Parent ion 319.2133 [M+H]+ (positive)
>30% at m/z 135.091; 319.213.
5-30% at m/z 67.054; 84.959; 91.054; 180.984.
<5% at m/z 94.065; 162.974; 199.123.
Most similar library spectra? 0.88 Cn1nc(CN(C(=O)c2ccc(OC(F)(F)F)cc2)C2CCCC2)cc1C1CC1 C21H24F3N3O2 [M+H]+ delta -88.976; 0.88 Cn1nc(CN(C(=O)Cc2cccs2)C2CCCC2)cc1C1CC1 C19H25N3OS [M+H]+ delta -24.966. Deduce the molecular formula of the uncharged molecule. C17H26N4O2. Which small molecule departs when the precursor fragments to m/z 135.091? C9H16N2O2. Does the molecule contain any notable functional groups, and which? amide, tertiary amine, morpholine, pyrrolidine, pyrazole. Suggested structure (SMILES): Cn1nc2c(c1CN1CCOC(C(=O)N3CCCC3)C1)CCC2. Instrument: Orbitrap ID-X. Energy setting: stepped or merged NCE 20/45/60.
